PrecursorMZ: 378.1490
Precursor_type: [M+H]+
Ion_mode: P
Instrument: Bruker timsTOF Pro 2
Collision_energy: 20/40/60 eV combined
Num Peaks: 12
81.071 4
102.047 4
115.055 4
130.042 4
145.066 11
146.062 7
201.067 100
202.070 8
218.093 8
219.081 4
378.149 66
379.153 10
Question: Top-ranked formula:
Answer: C18H23N3O4S
Question: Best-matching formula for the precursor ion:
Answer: C18H24N3O4S+
Question: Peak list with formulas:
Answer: 218.093 C11H12N3O2+; 201.067 C11H9N2O2+; 81.071 C6H9+
Question: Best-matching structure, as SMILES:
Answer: COc1cccc(-c2cc(C(=O)NC3CCC(S(C)(=O)=O)CC3)[nH]n2)c1
